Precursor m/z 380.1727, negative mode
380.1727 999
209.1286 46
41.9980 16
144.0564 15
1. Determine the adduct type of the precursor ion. [M-H]-
2. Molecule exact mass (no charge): 381.1801
3. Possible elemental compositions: C20H23N5O3 (-0.3 ppm), C12H25ClFN9O2 (-1.1 ppm), C15H24ClN9O (+1.9 ppm), C15H32ClN5S2 (+3.2 ppm); 29 CHNOPSFCl formulas within 5 ppm
4. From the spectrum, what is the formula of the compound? C20H23N5O3
5. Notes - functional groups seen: amide; imide; urea; benzene ring
6. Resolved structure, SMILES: c1cnc2cc(NC(=O)CN3C(=O)NC4(CC(C)CC(C)C4)C3=O)ccc2n1
7. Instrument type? Orbitrap ID-X
8. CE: NCE 20%
